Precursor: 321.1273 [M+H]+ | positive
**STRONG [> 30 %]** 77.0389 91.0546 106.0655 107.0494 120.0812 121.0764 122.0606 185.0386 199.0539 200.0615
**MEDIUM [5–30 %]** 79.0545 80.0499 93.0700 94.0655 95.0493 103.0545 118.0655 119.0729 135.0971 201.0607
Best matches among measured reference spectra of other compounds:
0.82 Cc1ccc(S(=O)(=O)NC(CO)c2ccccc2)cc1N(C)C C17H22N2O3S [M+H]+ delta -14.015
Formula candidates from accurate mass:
C9H20N8OS2 (-0.4 ppm), C10H19F3N2O6 (+1.6 ppm), C16H20N2O3S (+1.7 ppm); 55 CHNOPSFCl formulas within 10 ppm
Which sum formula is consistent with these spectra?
C16H20N2O3S
Annotate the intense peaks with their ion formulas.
120.0812 C8H10N+; 107.0494 C7H7O+; 106.0655 C7H8N+
Rings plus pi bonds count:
8
Compound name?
3-(dimethylamino)-N-[(4-hydroxyphenyl)methyl]-4-methylbenzene-1-sulfonamide
Write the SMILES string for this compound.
c1cc(C)c(N(C)C)cc1S(=O)(=O)NCc1ccc(O)cc1
Instrument:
Bruker timsTOF Pro 2
Which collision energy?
60 eV
CCS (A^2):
171.9
